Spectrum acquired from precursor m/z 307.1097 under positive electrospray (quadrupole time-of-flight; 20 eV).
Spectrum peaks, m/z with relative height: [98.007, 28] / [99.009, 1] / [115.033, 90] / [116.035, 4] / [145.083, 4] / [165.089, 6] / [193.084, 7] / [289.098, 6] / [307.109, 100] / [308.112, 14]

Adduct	[M+H]+
Formula	C13H17F3N2OS
Smiles	O=C(CC1CCC(C(F)(F)F)CC1)NCc1cscn1
